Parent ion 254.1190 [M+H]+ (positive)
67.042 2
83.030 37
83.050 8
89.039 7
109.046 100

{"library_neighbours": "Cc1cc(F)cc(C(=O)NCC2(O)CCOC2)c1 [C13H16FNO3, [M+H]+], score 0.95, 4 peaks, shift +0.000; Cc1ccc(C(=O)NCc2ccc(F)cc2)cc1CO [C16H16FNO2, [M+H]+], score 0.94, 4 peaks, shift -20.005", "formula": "C13H16FNO3", "fragments": "109.046 C7H6F+; 89.039 C7H5+; 83.050 C5H7O+", "diagnostic_ions": "109.046 = fluorobenzyl", "smiles": "O=C(Cc1ccccc1F)NCC1(O)CCOC1", "instrument": "Bruker timsTOF Pro 2", "collision_energy": "60 eV", "ccs": "153.9"}
